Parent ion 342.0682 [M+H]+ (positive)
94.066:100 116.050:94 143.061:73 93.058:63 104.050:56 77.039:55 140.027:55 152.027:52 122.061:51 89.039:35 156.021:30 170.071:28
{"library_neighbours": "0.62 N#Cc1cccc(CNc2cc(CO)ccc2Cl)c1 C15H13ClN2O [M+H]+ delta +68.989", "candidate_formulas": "C14H16ClN3O3S (+2.4 ppm), C10H15NO12 (+4.4 ppm), C8H17F2NO9S (+5.0 ppm), C10H20N3O4PS2 (-6.9 ppm); 106 CHNOPSFCl formulas within 10 ppm", "formula": "C14H16ClN3O3S", "diagnostic_ions": "77.039 = phenyl", "smiles": "OCc1cccc(NS(=O)(=O)c2ccnn2C2CCC2)c1Cl", "instrument": "Bruker timsTOF Pro 2", "collision_energy": "60 eV", "ccs": "168.2"}
